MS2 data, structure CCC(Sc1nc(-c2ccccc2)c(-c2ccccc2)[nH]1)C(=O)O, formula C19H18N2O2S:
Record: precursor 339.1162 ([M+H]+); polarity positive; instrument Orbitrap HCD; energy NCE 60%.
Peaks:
252.0716,100 "C15H12N2S+"
193.0886,48
251.0638,38 "C15H11N2S+"
194.0964,8
253.0793,7 "C15H13N2S+"
218.0838,6 "C15H10N2+"
104.0493,6
219.0919,5 "C15H11N2+"
149.0293,5
236.0530,3 "C15H10NS+"
293.1105,3 "C18H17N2S+"
237.0482,3
225.0609,3
195.1044,2
167.0854,2
